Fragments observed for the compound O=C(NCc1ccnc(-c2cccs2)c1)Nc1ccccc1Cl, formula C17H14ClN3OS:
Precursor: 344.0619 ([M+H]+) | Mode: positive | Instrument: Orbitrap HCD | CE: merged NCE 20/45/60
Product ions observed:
  162.037 = 0.091 C9H8NS+
  174.037 = 0.029 C10H8NS+
  175.045 = 0.265 C10H9NS+
  189.048 = 0.139 C10H9N2S+
  191.064 = 0.056 C10H11N2S+
  217.043 = 1.000 C11H9N2OS+
  344.062 = 0.877 C17H15ClN3OS+
